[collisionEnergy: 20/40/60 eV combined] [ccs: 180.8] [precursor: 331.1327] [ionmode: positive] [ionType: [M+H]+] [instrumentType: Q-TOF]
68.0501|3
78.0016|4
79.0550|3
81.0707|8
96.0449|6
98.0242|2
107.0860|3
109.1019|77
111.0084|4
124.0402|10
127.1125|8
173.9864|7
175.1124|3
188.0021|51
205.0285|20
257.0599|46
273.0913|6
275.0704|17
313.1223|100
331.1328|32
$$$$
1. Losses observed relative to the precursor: H2O (water) to 313.1223
2. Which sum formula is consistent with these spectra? C14H22N2O5S
3. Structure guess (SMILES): o1c(C(=O)NC2CC(C)(C)OC2(C)C)ccc1S(=O)(=O)NC
4. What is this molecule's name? 5-(methylsulfamoyl)-N-(2,2,5,5-tetramethyloxolan-3-yl)furan-2-carboxamide
